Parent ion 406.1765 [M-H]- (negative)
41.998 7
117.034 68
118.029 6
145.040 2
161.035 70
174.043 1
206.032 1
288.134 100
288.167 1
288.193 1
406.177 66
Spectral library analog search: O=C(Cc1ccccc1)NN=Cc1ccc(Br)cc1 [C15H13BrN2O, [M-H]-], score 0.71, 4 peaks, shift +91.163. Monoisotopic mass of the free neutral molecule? 407.1845. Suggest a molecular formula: C23H25N3O4. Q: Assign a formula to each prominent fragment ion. 288.134 C15H18N3O3-; 161.035 C8H5N2O2-; 118.029 C7H4NO-; 117.034 C8H5O-; 41.998 CNO-. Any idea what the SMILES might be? O=C(Nc1ccccc1C(=O)NCCCN1CCOCC1)c1cc2ccccc2o1. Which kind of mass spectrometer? Orbitrap ID-X. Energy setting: NCE 20/45/60 merged.
